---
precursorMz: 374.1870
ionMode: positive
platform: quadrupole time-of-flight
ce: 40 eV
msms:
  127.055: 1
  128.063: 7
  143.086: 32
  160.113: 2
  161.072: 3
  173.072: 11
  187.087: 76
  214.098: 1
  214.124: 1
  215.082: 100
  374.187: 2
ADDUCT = [M+H]+
PRECURSOR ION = C23H24N3O2+
FRAGMENTS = 215.082 C12H11N2O2+, 187.087 C11H11N2O+, 143.086 C11H11+
FORMULA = C23H23N3O2
SMILES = c1(CCCC(=O)N2CC3CCC2c2ccccc23)nc2ccccc2c(=O)[nH]1
NAME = rac-2-{4-[(1R,8S)-9-azatricyclo[6.2.2.0,2,7]dodeca-2,4,6-trien-9-yl]-4-oxobutyl}-3,4-dihydroquinazolin-4-one
